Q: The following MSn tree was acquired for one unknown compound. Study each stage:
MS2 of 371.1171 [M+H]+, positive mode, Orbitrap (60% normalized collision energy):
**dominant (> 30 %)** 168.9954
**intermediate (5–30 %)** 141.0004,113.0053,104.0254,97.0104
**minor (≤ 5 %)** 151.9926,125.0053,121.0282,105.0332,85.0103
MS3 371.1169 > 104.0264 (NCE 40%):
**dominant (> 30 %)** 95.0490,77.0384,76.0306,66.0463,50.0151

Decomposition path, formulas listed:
C18H19N4O3S+ -(C11H15N4O2S)-> C7H4O+
What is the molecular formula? C18H18N4O3S. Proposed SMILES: CC(C)S(=O)(=O)c1ccccc1C(=O)Nc1cccc(-c2ncn[nH]2)c1.
